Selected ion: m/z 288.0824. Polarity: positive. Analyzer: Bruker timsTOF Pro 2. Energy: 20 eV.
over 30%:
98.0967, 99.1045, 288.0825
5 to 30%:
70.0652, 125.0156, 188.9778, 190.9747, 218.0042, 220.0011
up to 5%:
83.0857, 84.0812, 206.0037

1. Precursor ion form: [M+H]+
2. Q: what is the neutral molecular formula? C13H18ClNO2S
3. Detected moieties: sulfonamide, benzene ring, aryl chloride
4. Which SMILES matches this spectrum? Cc1cc(S(=O)(=O)N2CCCCCC2)ccc1Cl
